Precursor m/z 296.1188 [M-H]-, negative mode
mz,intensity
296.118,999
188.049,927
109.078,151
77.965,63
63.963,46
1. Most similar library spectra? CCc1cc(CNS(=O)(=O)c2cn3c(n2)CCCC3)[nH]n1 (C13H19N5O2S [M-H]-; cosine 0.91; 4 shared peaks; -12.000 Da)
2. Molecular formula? C12H19N5O2S
3. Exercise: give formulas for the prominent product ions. 188.049 C6H10N3O2S-; 109.078 C6H9N2-; 77.965 NO2S-; 63.963 O2S-
4. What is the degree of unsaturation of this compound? 6
5. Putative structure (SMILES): Cc1nn(C)c(C)c1S(=O)(=O)NC(C)c1cnn(C)c1
6. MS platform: Bruker timsTOF Pro 2
7. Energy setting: stepped 20/40/60 eV
8. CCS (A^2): 166.9
